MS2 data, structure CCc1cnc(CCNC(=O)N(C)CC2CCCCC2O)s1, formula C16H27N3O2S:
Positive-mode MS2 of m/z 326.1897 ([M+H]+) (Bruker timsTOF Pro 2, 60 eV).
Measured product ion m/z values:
strong (>30%): 140.0533 [C7H10NS+] 125.0297 [C6H7NS+]
medium (5-30%): 127.0455 [C6H9NS+] 87.0267 183.0590 [C8H11N2OS+] 112.0219 [C5H6NS+] 95.0861 [C7H11+] 85.0110
weak (<5%): 126.1279 [C8H16N+]
CCS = 179.4
